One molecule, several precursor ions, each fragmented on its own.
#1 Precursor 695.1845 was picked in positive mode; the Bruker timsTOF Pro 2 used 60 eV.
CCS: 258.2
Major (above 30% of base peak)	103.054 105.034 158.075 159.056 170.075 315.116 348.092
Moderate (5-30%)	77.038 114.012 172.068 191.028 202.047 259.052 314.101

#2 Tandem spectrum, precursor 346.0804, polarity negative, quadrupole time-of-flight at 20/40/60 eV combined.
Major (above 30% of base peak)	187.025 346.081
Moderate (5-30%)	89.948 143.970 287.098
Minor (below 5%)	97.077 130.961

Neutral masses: 347.0886 from 695.1845 as [2M+H]+; 347.0877 from 346.0804 as [M-H]-.
Q: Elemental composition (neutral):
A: C15H17N5OS2
Q: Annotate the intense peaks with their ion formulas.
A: from the [2M+H]+ precursor, 202.047 C7H12N3S2+; 191.028 C9H7N2OS+; 159.056 C9H7N2O+; 158.075 C6H12N3S+; 114.012 C3H4N3S+
Q: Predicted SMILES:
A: CC(C)CNc1nnc(SCc2nnc(-c3ccccc3)o2)s1
